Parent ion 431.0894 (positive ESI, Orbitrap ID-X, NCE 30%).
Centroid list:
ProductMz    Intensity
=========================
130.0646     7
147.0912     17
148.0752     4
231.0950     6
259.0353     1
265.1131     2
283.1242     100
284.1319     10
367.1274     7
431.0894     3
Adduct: [M+H]+
Neutral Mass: 430.0821
Precursor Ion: C21H20FN2O3S2+
Fragments: 284.1319 C17H17FN2O+, 283.1242 C17H16FN2O+, 147.0912 C9H11N2+
Formula: C21H19FN2O3S2
Rdbe: 13
Groups: amide; aniline nitrogen; sulfonamide; benzene ring; thiophene; aryl fluoride
Smiles: O=C(Cc1ccc(F)cc1)Nc1ccc2c(c1)N(S(=O)(=O)c1cccs1)CCC2
